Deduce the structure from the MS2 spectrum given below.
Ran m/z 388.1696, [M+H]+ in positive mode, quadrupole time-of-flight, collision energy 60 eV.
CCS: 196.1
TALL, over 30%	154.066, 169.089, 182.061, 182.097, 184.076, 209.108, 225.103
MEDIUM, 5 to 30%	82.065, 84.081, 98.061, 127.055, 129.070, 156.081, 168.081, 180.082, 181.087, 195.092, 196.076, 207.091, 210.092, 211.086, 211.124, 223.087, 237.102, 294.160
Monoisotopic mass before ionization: 387.1617
Composition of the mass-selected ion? C20H26N3O3S+
Identify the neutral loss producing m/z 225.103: C6H13NO2S
Diagnostic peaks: 84.081 = tetrahydropyridinium (piperidine type)
Top-ranked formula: C20H25N3O3S
Ring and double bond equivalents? 10
SMILES: C1CN(C(=O)c2cncc(-c3ccccc3)c2)CCC1N(CC)S(C)(=O)=O
Which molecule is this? N-ethyl-N-[1-(5-phenylpyridine-3-carbonyl)piperidin-4-yl]methanesulfonamide
